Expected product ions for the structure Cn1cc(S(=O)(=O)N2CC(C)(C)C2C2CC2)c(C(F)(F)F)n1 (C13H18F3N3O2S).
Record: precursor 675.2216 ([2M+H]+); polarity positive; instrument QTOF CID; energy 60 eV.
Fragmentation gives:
92.051 (12.2)
93.070 (12.2) C7H9+
161.132 (12.3)
170.004 (14.2)
212.994 (100.0) C5H4F3N2O2S+
CCS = 231.4
